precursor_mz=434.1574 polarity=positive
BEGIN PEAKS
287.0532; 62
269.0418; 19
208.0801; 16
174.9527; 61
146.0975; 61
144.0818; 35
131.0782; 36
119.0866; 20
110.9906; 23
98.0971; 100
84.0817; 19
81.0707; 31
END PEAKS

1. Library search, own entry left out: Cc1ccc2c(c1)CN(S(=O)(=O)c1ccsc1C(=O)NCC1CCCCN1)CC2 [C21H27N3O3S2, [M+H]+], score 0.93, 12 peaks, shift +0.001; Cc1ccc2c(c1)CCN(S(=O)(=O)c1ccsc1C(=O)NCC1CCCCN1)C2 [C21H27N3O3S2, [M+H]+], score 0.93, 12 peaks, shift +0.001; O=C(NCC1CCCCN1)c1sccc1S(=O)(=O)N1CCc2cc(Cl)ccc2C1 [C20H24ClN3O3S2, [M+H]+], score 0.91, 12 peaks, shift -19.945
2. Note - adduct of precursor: [M+H]+
3. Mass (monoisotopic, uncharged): 433.1494
4. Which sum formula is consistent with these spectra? C21H27N3O3S2
5. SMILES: c1cc(C)c2c(c1)CCN(S(=O)(=O)c1ccsc1C(=O)NCC1CCCCN1)C2
6. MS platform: Bruker timsTOF Pro 2
7. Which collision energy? 60 eV
8. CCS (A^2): 196.1
